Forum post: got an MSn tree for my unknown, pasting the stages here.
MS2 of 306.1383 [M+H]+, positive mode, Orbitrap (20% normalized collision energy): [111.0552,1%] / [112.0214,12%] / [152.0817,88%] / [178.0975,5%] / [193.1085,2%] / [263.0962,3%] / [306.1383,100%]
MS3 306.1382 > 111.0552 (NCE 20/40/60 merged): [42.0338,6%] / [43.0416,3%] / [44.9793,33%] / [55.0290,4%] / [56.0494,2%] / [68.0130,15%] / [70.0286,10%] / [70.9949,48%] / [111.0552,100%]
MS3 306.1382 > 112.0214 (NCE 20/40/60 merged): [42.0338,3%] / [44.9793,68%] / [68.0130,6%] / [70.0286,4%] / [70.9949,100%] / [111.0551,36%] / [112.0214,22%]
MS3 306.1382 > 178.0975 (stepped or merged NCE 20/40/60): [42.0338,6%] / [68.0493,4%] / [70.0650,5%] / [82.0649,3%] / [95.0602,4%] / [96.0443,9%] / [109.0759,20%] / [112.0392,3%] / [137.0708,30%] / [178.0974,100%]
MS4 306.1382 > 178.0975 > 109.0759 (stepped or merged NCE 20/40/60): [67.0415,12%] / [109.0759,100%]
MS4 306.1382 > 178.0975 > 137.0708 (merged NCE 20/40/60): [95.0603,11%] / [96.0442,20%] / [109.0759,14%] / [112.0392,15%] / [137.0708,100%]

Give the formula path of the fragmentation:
C14H20N5OS+ -(C9H13N3S)-> C5H7N2O+
C14H20N5OS+ -(C9H14N4O)-> C5H6NS+
C14H20N5OS+ -(C5H8N2S)-> C9H12N3O+ -(C2H3N)-> C7H9N2O+
Q: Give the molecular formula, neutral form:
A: C14H19N5OS
Q: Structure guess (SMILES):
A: COc1cc(N2CCN(Cc3csc(C)n3)CC2)ncn1
Q: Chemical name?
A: 4-methoxy-6-{4-[(2-methyl-1,3-thiazol-4-yl)methyl]piperazin-1-yl}pyrimidine
